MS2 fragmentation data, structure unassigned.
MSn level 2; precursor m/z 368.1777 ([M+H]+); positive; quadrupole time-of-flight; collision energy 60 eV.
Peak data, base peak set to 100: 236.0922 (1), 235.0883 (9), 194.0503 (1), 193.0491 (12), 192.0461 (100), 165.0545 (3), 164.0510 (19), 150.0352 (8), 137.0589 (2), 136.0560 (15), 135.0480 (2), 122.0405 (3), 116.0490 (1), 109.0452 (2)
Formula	C21H22FN3O2
Smiles	c12ccccc1CC(C)N2CCNC(=O)c1cc2c(cc1F)NC(=O)CC2
Name	7-fluoro-N-[2-(2-methyl-2,3-dihydro-1H-indol-1-yl)ethyl]-2-oxo-1,2,3,4-tetrahydroquinoline-6-carboxamide
